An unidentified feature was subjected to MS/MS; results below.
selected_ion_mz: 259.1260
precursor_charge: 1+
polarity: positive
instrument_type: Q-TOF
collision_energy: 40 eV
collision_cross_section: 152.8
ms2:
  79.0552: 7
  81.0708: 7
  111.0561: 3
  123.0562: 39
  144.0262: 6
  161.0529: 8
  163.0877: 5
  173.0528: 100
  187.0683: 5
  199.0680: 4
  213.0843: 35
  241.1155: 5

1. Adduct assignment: [M+H]+
2. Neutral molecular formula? C12H16F2N2O2
3. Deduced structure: OCCC1CCCN1c1ccc(OC(F)F)cn1
4. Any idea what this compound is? 2-{1-[5-(difluoromethoxy)pyridin-2-yl]pyrrolidin-2-yl}ethan-1-ol
